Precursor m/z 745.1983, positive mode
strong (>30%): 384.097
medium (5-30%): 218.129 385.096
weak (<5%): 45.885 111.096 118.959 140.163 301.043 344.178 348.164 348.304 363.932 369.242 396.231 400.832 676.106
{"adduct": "[2M+Na]+", "formula": "C18H14F3N3O2", "smiles": "CN(Cc1ccccc1)C(=O)c1ccc(-c2noc(C(F)(F)F)n2)cc1", "instrument": "Bruker timsTOF Pro 2", "collision_energy": "60 eV", "ccs": "264.6"}
